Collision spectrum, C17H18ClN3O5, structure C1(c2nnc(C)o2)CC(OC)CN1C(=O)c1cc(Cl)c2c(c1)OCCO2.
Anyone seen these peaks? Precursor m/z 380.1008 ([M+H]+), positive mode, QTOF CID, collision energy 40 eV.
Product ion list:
big peaks (30-100%): [197.0009 [C9H6ClO3+]]
mid-size peaks (5-30%): [140.9743 [C6H2ClO2+], 169.0058 [C8H6ClO2+]]
